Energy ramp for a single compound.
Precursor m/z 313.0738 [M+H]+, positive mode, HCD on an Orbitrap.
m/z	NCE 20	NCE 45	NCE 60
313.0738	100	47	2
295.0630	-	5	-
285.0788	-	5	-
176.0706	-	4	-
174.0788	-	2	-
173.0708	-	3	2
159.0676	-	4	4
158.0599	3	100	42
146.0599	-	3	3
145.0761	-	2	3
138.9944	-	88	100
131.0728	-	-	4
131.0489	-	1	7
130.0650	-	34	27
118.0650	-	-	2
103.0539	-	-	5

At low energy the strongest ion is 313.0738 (C17H14ClN2O2+), but at high energy 138.9944 (C7H4ClO+) outgrows it.
formula: C17H13ClN2O2
smiles: O=C(NCc1ccc(-c2ccco2)nc1)c1ccccc1Cl
